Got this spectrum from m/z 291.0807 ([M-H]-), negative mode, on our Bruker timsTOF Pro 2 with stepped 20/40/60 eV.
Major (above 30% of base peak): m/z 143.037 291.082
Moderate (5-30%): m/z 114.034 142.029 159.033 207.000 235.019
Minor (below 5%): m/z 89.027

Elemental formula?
C14H16N2O3S
Functional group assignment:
sulfonamide; benzene ring; pyridine
What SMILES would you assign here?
CCC1CN(S(=O)(=O)c2ccc3[nH]c(=O)ccc3c2)C1
